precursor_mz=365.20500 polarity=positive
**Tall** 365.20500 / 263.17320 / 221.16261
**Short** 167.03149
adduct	[M+Na]+
neutral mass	342.2155
candidate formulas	C17H30N2O5 (+0.9 ppm), C10H30N8O3S (-1.1 ppm), C20H35ClS (+2.9 ppm), C10H28ClFN10 (-3.9 ppm), C18H31FN2OS (+4.9 ppm); 14 CHNOPSFCl formulas within 5 ppm
formula	C17H30N2O5
class	Organoheterocyclic compounds > Epoxides > Oxirane carboxylic acids and derivatives
smiles	CCOC(=O)C1OC1C(=O)NC(CC(C)C)C(=O)NCCC(C)C
name	Aloxistatin
instrument	Orbitrap ID-X
collision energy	NCE 20
